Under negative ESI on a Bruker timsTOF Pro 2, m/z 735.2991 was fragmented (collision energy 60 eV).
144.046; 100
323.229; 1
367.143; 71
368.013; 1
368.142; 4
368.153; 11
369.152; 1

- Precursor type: [2M-H]-
- Exact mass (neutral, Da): 368.1525
- Assigned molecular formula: C24H20N2O2
- What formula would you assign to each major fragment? 367.143 C24H19N2O2-; 144.046 C9H6NO-
- Canonical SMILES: C(C)(NC(=O)c1cc2ccccc2c(=O)[nH]1)c1ccc(-c2ccccc2)cc1
